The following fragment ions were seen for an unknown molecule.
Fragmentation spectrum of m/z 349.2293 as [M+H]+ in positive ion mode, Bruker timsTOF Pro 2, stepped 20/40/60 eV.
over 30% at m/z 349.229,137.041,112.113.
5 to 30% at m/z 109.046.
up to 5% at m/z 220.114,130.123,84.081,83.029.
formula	C20H29FN2O2
smiles	Cc1ccc(C(=O)N2CCC(OCCN3CCCCC3)CC2)c(F)c1
